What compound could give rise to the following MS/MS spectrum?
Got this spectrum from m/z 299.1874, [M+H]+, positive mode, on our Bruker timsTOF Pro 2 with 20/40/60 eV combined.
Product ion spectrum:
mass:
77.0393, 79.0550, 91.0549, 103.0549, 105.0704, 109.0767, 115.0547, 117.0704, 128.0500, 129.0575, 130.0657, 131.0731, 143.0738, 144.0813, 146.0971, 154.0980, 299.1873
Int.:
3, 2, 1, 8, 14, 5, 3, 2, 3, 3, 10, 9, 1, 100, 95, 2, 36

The [M+H]+ assignment implies a neutral mass of 299.1874 - 1.0073 = 298.1801 Da.
Accurate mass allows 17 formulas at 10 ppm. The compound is C17H22N4O (+2.6 ppm, 9 rings plus double bonds).
So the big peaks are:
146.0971 C10H12N+, loss of C7H11N3O
144.0813 C10H10N+, loss of C7H13N3O
131.0731 C9H9N+, loss of C8H14N3O
130.0657 C9H8N+, loss of C8H15N3O
109.0767 C6H9N2+, loss of C11H14N2O
105.0704 C8H9+, loss of C9H14N4O
103.0549 C8H7+, loss of C9H16N4O
77.0393 C6H5+, loss of C11H18N4O; phenyl
Note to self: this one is Cc1n[nH]c(C)c1CC(=O)NC1CN(C)Cc2ccccc21, C17H22N4O.
